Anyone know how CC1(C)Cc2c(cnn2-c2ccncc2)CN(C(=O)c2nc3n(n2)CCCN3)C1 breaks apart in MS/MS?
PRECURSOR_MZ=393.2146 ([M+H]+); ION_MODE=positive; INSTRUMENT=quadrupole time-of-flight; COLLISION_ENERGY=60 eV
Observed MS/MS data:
117.0577	6
118.0569	17
123.0308	20
131.0606	7
143.0607	9
145.0765	100
151.0619	86
156.0559	10
157.0642	89
170.0720	37
171.0794	25
172.0876	36
